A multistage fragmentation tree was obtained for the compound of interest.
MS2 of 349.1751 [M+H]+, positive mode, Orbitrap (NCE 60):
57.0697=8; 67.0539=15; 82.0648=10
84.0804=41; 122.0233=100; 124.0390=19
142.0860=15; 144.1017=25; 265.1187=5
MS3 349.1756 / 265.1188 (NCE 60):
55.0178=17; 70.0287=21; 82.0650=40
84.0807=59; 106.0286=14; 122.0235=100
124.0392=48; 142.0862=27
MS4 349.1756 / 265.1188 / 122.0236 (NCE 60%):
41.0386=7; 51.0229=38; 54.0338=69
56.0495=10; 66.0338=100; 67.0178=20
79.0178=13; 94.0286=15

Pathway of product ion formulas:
C18H25N2O5+, minus C5H8O gives C13H17N2O4+, minus C7H13NO2 gives C6H4NO2+
formula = C18H24N2O5
smiles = COC(=O)C1CCCCN1C(=O)c1ccc(OC2CCOCC2)nc1
